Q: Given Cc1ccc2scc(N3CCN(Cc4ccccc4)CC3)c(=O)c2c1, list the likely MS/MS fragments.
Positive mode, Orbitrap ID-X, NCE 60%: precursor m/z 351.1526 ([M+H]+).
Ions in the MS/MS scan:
218.063 / 3 <C12H12NOS+>
204.048 / 5 <C11H10NOS+>
201.037 / 7 <C12H9OS+>
177.037 / 6 <C10H9OS+>
176.029 / 9 <C10H8OS+>
161.107 / 4 <C10H13N2+>
151.021 / 3
149.042 / 3 <C9H9S+>
105.070 / 2 <C8H9+>
91.054 / 100 <C7H7+>
71.060 / 4
